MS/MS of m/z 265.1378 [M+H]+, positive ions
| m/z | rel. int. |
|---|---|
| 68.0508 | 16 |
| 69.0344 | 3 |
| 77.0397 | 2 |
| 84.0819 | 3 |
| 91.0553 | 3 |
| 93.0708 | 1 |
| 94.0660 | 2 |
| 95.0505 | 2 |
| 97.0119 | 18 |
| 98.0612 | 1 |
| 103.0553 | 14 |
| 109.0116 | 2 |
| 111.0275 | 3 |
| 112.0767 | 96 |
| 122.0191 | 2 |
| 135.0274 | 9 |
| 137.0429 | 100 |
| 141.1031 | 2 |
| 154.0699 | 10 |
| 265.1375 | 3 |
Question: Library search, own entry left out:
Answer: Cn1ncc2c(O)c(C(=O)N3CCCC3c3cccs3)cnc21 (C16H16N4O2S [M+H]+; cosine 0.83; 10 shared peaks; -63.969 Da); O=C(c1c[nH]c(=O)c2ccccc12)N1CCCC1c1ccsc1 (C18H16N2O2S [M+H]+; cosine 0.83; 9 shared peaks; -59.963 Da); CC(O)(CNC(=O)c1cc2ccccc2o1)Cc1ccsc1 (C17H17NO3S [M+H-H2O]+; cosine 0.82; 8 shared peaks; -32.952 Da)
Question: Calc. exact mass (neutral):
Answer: 264.1296
Question: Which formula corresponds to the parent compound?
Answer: C14H20N2OS
Question: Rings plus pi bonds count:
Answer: 6
Question: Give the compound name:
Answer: 2-[(3S)-pyrrolidin-3-yl]-1-[2-(thiophen-3-yl)pyrrolidin-1-yl]ethan-1-one
Question: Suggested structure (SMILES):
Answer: O=C(CC1CCNC1)N1CCCC1c1ccsc1
Question: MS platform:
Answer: Bruker timsTOF Pro 2
Question: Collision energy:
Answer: 40 eV
Question: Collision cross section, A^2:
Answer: 162.2
